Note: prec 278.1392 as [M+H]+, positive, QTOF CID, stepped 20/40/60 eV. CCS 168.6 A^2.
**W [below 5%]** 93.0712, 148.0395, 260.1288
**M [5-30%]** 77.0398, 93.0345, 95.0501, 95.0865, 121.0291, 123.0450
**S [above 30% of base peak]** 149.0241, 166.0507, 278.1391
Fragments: 166.0507 C8H8NO3+; 149.0241 C8H5O3+; 123.0450 C7H7O2+; 121.0291 C7H5O2+; 95.0865 C7H11+; 95.0501 C6H7O+; 93.0345 C6H5O+; 77.0398 C6H5+
Formula: C15H19NO4
Smiles: O=C(NC1CCC(CO)CC1)c1ccc2c(c1)OCO2
Name: N-[(1r,4r)-4-(hydroxymethyl)cyclohexyl]-1,3-dioxaindane-5-carboxamide
